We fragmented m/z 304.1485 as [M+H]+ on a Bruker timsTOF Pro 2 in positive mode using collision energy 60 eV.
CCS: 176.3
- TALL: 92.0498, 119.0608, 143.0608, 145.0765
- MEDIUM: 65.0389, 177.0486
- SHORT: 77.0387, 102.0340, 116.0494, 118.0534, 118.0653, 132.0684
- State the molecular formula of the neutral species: C16H21N3OS
- Top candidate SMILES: CC(SCC(=O)NC1CCCC1)c1nc2ccccc2[nH]1
